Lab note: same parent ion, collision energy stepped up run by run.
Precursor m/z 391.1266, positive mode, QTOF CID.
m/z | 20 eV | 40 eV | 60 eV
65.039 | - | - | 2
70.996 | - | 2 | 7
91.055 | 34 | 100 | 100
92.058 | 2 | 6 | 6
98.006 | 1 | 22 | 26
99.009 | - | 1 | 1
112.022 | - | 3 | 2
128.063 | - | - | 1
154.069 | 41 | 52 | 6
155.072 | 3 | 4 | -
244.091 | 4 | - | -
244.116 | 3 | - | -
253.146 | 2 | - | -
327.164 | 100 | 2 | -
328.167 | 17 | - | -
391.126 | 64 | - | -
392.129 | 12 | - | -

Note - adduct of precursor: [M+H]+
Annotate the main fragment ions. 154.069 C8H12NS+, 98.006 C4H4NS+, 91.055 C7H7+
Assigned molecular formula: C18H22N4O2S2
Structure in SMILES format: Cc1nnc(S(=O)(=O)Cc2csc(C(C)(C)C)n2)n1Cc1ccccc1
